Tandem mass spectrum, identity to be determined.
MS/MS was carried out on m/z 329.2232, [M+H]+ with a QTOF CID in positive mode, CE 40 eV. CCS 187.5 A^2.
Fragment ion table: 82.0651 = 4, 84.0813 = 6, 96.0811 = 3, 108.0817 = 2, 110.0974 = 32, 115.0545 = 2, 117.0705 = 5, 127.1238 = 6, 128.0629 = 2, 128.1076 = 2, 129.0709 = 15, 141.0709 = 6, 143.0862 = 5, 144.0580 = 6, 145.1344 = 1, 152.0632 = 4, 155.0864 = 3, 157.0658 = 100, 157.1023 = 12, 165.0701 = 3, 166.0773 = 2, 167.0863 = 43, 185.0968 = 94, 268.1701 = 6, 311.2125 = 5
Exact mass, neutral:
328.2151
Top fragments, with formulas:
185.0968 C13H13O+, 167.0863 C13H11+, 157.0658 C11H9O+, 129.0709 C10H9+, 110.0974 C7H12N+
Deduce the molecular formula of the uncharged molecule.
C20H28N2O2
Hydrogen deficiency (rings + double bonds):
8
Proposed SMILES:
CN1CCC(O)(CNC(=O)C2CC23CCCc2ccccc23)CC1
